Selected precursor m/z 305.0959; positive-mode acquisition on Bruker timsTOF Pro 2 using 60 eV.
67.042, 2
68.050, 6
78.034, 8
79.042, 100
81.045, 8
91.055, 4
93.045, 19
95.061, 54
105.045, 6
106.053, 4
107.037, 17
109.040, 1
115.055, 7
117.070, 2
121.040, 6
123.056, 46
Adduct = [M+H]+
Candidate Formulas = C15H16N2O3S (+1.5 ppm), C13H18FO5P (+3.4 ppm), C18H12F4 (+3.7 ppm), C12H23ClF2S2 (-3.8 ppm); 60 CHNOPSFCl formulas within 10 ppm
Formula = C15H16N2O3S
Fragments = 123.056 C6H7N2O+; 95.061 C5H7N2+; 79.042 C5H5N+
Smiles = COc1ncccc1NS(=O)(=O)c1ccc2c(c1)CCC2
